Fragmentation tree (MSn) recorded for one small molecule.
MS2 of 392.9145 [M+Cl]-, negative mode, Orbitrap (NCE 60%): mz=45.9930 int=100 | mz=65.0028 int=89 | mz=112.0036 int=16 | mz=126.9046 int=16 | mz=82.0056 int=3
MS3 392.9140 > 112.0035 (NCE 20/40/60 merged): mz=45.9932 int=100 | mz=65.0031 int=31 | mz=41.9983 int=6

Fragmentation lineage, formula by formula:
C11H7ClIN2O4- -(C7H5ClINO)-> C4H2NO3-
Question: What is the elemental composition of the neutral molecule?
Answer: C11H7IN2O4
Question: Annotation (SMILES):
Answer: O=C(Nc1ccc(I)cc1)c1ccc([N+](=O)[O-])o1
